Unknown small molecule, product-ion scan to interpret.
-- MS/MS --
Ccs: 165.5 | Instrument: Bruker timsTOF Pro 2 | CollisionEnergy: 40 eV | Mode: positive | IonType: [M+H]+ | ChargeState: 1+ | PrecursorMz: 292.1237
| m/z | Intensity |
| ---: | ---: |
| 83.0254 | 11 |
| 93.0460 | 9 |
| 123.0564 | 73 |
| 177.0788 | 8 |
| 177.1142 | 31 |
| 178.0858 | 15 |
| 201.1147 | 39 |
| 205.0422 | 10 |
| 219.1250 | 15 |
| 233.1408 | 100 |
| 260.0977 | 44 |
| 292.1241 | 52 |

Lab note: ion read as [M+H]+, so M = 292.1237 - 1.0073 = 291.1164 Da.
Even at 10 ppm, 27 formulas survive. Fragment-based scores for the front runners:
C8H20F2N3O4P +1.6 ppm, 39%
C13H17N5OS +3.6 ppm, 71%
C12H19ClFN3O2 +4.9 ppm, 39%
C11H19FN3O3P +5.6 ppm, 39%
Final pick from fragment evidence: C13H17N5OS, at +3.6 ppm, RDBE 8.
Formulas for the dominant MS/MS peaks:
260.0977 C12H14N5S+, loss of methanol (CH4O)
123.0564 C6H7N2O+, loss of C7H11N3S
93.0460 C5H5N2+, loss of C8H13N3OS
So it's COc1cc(C)nc(Sc2nnc3n2CCCCC3)n1, which fits C13H17N5OS.
